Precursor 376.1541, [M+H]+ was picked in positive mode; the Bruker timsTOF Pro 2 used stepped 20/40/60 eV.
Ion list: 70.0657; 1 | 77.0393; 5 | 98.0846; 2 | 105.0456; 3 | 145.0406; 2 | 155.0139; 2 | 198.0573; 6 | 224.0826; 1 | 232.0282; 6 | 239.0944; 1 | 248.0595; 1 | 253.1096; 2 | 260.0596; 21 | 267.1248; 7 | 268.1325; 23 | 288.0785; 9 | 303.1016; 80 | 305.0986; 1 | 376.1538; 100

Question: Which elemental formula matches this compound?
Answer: C18H22ClN5O2
Question: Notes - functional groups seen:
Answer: amide, tertiary amine, benzene ring, piperazine, aryl chloride
Question: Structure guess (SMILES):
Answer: N(CC)C(=O)CN1CCN(c2cnn(-c3ccccc3)c(=O)c2Cl)CC1
